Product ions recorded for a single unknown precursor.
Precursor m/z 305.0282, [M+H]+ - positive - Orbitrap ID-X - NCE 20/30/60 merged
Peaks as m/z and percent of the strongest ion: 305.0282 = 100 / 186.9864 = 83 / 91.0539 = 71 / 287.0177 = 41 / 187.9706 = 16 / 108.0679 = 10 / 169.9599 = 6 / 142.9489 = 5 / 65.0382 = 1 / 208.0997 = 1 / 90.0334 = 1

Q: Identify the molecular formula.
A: C14H13BrN2O
Q: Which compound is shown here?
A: N-(5-bromo-6-methylpyridin-2-yl)-2-phenylacetamide
Q: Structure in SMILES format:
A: Cc1nc(NC(=O)Cc2ccccc2)ccc1Br
